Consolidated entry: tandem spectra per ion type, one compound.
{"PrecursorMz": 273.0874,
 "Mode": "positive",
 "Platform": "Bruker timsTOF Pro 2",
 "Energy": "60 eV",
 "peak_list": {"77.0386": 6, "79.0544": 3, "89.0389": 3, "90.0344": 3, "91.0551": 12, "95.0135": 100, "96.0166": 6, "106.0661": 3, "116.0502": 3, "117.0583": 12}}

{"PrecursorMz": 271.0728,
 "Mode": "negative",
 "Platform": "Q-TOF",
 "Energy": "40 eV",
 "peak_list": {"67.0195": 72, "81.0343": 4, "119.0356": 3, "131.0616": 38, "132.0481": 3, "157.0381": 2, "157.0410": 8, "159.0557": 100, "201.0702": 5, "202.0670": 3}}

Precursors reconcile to 272.0801 from 273.0874 as [M+H]+, 272.0801 from 271.0728 as [M-H]-.
{"formula": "C14H12N2O4", "fragments": "from the [M-H]- precursor, 201.0702 C11H9N2O2-; 67.0195 C4H3O-", "smiles": "O1CCN(c2cccc(NC(=O)c3ccco3)c2)C1=O", "name": "N-[3-(2-oxo-1,3-oxazolidin-3-yl)phenyl]furan-2-carboxamide"}
